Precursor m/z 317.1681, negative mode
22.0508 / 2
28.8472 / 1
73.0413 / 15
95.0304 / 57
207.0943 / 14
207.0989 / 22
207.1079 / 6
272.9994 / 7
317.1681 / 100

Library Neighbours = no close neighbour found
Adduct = [M-H]-
Formula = C18H23FN2O2
Fragments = 207.0943 C11H12FN2O-; 95.0304 C6H4F-; 73.0413 C2H5N2O-
Groups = amide; benzene ring; aryl fluoride
Smiles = O=C(CC1CCCC1)NCC(=O)NC1CC1c1ccc(F)cc1
Instrument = Bruker timsTOF Pro 2
Collision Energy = 20/40/60 eV combined
Ccs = 192.5
